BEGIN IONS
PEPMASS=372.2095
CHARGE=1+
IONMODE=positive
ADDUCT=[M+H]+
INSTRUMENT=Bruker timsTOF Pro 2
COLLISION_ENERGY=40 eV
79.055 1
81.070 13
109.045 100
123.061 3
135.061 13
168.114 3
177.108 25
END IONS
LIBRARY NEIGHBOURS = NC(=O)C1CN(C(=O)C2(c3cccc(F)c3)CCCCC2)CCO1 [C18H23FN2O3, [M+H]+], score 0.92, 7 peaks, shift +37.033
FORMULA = C21H26FN3O2
FRAGMENTS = 177.108 C12H14F+, 168.114 C8H14N3O+, 135.061 C9H8F+, 109.045 C7H6F+, 81.070 C6H9+
DIAGNOSTIC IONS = 109.045 = fluorobenzyl
SMILES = Cc1noc(C2CCN(C(=O)C3(c4cccc(F)c4)CCCCC3)CC2)n1
